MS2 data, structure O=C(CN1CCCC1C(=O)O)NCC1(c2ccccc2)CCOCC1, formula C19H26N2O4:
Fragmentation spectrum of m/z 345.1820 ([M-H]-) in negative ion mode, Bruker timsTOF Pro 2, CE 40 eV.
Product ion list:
110.061 (9, C6H8NO-), 112.040 (7, C5H6NO2-), 114.055 (17, C5H8NO2-), 125.071 (4, C6H9N2O-), 126.056 (100, C6H8NO2-), 131.086 (25, C10H11-), 161.097 (77, C11H13O-), 201.103 (4, C12H13N2O-), 273.161 (12, C16H21N2O2-), 301.192 (4, C18H25N2O2-), 327.170 (7, C19H23N2O3-), 345.181 (50, C19H25N2O4-)
Collision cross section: 195.9
